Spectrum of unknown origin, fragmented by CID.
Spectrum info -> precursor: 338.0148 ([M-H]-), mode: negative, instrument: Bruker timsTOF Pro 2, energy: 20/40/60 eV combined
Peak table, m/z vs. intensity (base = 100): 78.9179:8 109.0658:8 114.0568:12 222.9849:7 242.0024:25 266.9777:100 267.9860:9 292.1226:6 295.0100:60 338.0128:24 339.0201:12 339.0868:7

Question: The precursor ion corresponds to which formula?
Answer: C13H13BrN3O3-
Question: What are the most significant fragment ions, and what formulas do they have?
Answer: 295.0100 C12H12BrN2O2-, 267.9860 C10H9BrN2O2-, 266.9777 C10H8BrN2O2-, 114.0568 C5H8NO2-, 78.9179 Br-
Question: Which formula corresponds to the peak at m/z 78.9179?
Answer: Br-
Question: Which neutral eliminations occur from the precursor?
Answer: CHNO (isocyanic acid) to 295.0100
Question: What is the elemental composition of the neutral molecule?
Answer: C13H14BrN3O3
Question: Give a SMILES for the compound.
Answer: Cc1cc(Br)ccc1NC(=O)CN1CCC(=O)NC1=O
